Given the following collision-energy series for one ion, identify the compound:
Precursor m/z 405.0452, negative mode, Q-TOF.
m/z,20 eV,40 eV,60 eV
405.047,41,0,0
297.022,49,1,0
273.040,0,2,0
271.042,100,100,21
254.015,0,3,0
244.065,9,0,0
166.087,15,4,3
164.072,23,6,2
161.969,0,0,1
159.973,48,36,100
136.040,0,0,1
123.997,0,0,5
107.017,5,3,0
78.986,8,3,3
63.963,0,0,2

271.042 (C12H13Cl2N2O-) is most intense at low collision energy but is overtaken by 159.973 (C6H4Cl2N-) at high collision energy.
Adduct	[M-H]-
Formula	C16H20Cl2N2O4S
Smiles	CC(C(=O)N1CCCCC1C(=O)Nc1ccc(Cl)c(Cl)c1)S(C)(=O)=O
